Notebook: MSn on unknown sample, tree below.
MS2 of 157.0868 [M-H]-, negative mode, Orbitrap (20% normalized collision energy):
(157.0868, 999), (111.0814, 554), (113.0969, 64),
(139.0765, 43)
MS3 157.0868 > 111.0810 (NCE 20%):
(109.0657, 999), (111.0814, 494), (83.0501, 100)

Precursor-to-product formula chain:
C8H13O3- -(CH2O2)-> C7H11O-
{"formula": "C8H14O3", "smiles": "O=C(O)CC1CCCCC1O"}
